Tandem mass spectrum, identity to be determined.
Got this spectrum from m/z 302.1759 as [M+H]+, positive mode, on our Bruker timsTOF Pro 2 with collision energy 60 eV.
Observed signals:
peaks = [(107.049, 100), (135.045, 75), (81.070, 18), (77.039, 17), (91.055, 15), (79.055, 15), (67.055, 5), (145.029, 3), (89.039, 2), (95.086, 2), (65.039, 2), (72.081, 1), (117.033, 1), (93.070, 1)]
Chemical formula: C18H23NO3. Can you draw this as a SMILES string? CC1(C)CN(C(=O)Cc2ccc(C(=O)O)cc2)C2CCCC21.
